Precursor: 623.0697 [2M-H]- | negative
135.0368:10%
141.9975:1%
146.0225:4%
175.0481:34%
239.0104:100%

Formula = C10H11F3N2O4S
Smiles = CN(CCC(=O)O)S(=O)(=O)c1cccnc1C(F)(F)F
Name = 3-[N-methyl-2-(trifluoromethyl)pyridine-3-sulfonamido]propanoic acid
Instrument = Bruker timsTOF Pro 2
Collision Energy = 60 eV
Ccs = 219.4
